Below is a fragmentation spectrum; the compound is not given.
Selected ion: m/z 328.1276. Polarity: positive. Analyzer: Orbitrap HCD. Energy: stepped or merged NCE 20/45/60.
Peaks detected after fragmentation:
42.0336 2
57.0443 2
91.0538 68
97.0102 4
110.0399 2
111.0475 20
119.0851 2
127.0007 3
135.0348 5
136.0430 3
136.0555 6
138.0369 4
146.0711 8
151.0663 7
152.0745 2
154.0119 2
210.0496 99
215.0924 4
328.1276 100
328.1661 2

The [M+H]+ assignment implies a neutral mass of 328.1276 - 1.0073 = 327.1203 Da.
The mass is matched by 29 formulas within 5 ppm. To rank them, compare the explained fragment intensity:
C18H18FN3S -0.7 ppm, 98%
C15H19F2N3OS -4.2 ppm, 98%
C10H14FN9O3 -0.1 ppm, 97%
C8H16F3N9S +0.5 ppm, 93%
C12H17F4N3O3 -0.9 ppm, 85%
Candidates C18H18FN3S and C15H19F2N3OS share identical fragment coverage; final call C18H18FN3S (-0.7 ppm, RDBE 11).
Subformula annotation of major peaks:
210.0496 C9H9FN3S+, loss of C9H10
91.0538 C7H7+, loss of C11H12FN3S; benzyl/tropylium
Formula C18H18FN3S - structure n1nc(C)n(-c2ccc(F)cc2)c1SCCCc1ccccc1.
